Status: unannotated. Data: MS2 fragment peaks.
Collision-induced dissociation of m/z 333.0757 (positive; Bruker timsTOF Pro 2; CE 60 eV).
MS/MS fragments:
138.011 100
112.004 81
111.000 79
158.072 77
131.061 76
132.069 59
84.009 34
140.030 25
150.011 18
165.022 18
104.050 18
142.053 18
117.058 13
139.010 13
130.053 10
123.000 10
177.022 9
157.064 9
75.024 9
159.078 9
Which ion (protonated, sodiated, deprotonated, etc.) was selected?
[M+H]+
Based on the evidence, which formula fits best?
C15H13ClN4O3
Report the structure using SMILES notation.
CCOc1cc(C(=O)Nc2cnn(-c3ccccc3Cl)c2)on1
